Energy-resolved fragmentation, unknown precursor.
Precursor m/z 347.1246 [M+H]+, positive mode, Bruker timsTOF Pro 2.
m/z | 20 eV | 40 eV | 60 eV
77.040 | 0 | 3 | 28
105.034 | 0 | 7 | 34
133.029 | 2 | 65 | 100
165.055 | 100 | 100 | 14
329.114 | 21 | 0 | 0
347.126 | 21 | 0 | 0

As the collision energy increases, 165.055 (C9H9O3+) gives way to 133.029 (C8H5O2+) as the dominant ion.
formula	C17H18N2O6
smiles	COc1ccc(CNC(=O)c2ncoc2C2CCCO2)cc1C(=O)O
name	2-methoxy-5-({[5-(oxolan-2-yl)-1,3-oxazol-4-yl]formamido}methyl)benzoic acid
